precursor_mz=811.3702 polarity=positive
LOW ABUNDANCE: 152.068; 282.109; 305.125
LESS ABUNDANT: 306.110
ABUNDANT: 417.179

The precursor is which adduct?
[2M+Na]+
State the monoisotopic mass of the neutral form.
394.1893
Molecular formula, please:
C23H26N2O4
What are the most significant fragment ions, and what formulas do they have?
417.179 C23H26N2NaO4+; 306.110 C17H17NNaO3+; 305.125 C17H18N2NaO2+; 152.068 C6H11NNaO2+
What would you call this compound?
2-(1-{3-[(4-methylphenyl)formamido]-3-phenylpropanamido}cyclobutyl)acetic acid
Candidate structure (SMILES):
O=C(NC(CC(=O)NC1(CC(=O)O)CCC1)c1ccccc1)c1ccc(C)cc1
Which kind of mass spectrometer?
Bruker timsTOF Pro 2
Collision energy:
60 eV
CCS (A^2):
286.5
